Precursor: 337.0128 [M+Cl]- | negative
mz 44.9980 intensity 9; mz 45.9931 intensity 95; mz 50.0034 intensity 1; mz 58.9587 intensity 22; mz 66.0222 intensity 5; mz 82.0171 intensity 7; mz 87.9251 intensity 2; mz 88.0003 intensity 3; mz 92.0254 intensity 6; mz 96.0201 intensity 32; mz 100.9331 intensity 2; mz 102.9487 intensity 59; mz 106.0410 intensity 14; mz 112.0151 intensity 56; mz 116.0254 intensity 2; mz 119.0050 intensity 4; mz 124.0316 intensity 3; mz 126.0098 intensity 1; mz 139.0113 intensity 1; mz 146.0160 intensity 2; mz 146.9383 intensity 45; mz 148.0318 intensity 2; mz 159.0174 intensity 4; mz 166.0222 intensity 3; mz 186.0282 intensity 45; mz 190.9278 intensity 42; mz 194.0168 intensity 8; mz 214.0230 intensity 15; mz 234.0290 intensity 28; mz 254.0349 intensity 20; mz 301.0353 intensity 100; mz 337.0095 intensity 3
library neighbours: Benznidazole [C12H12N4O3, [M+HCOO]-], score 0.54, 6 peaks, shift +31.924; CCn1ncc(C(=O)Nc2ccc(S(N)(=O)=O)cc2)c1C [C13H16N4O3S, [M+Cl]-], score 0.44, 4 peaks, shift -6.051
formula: C8H7F5N4O3
precursor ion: C8H7ClF5N4O3-
fragments: 301.0353 C8H6F5N4O3-, 234.0290 C8H4F4N3O-, 112.0151 C3H2N3O2-, 96.0201 C3H2N3O-, 45.9931 NO2-
smiles: O=C(Cn1ccnc1[N+](=O)[O-])NCC(F)(F)C(F)(F)F
name: EF-5
instrument: Orbitrap ID-X, MSn scans merged into one pseudo-MS2
collision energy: stepped or merged NCE 15/20/40/60
